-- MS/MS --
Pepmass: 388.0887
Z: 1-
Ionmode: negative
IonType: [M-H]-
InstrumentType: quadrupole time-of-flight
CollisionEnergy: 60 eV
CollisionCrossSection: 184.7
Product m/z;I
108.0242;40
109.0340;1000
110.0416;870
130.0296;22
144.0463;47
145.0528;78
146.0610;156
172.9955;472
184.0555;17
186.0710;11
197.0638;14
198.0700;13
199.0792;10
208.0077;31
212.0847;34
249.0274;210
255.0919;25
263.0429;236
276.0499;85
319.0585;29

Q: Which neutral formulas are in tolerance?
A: C17H16FN5O3S (+0.5 ppm), C15H15F4N5OS (+6.8 ppm), C12H14ClF2N9O2 (+8.4 ppm); 151 CHNOPSFCl formulas within 10 ppm
Q: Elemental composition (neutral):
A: C17H16FN5O3S
Q: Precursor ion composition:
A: C17H15FN5O3S-
Q: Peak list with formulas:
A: 208.0077 C9H6NO3S-, 146.0610 C9H8NO-, 110.0416 C6H5FN-
Q: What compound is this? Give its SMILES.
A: O=C(NCCn1ccnn1)c1cccc(S(=O)(=O)Nc2ccc(F)cc2)c1
